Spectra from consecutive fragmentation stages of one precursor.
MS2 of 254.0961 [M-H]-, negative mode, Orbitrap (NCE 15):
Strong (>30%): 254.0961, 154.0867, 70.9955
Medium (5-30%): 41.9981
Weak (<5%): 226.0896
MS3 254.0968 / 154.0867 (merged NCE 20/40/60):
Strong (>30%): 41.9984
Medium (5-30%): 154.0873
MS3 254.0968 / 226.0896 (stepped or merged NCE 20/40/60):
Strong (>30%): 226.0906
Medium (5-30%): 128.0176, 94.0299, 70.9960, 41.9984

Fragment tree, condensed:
C11H16N3O2S-, minus C3H4N2S gives C8H12NO2-
C11H16N3O2S-, minus N2 gives C11H16NO2S-
Question: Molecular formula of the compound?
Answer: C11H17N3O2S
Question: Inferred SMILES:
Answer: Cc1nnsc1C(=O)NCC1(O)CCCCC1
